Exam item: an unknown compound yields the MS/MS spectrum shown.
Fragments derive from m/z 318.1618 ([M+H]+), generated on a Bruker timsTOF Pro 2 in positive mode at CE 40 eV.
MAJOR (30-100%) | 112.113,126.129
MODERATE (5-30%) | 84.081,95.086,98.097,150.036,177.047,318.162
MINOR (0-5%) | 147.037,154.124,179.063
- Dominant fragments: 126.129 C8H16N+; 112.113 C7H14N+; 95.086 C7H11+
- Can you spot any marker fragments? 84.081 = tetrahydropyridinium (piperidine type)
- Predicted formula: C17H20FN3O2
- Groups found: amide, benzene ring, piperidine, pyrimidine, aryl fluoride
- Give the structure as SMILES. CCC1CCCCN1C(=O)Cn1cnc2c(F)cccc2c1=O
- Any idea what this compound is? 3-[2-(2-ethylpiperidin-1-yl)-2-oxoethyl]-8-fluoro-3,4-dihydroquinazolin-4-one
